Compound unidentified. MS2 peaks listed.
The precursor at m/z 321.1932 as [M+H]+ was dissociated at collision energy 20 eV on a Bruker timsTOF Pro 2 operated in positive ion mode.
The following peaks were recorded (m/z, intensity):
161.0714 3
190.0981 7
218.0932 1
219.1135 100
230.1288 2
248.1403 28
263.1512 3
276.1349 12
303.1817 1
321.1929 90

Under [M+H]+, neutral M equals 321.1932 - 1.0073 = 320.1859 Da.
The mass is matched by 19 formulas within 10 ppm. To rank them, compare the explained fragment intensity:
C16H24N4O3 +3.4 ppm, 100%
C11H25ClN8O +6.1 ppm, 92%
C9H21FN10O2 +8.2 ppm, 90%
Preferred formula C16H24N4O3 -- +3.4 ppm, RDBE 7, strongest fragment support.
Fragment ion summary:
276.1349 C14H18N3O3+, loss of dimethylamine or ethylamine (C2H7N)
263.1512 C13H19N4O2+, loss of C3H6O
248.1403 C13H18N3O2+, loss of C3H7NO
219.1135 C12H15N2O2+, loss of C4H10N2O
190.0981 C10H12N3O+, loss of C6H13NO2
161.0714 C9H9N2O+, loss of C7H16N2O2
This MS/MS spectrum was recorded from CCNC(=O)CNC(=O)c1ccc(N2CC(C)OC(C)C2)nc1, which has the formula C16H24N4O3.
Without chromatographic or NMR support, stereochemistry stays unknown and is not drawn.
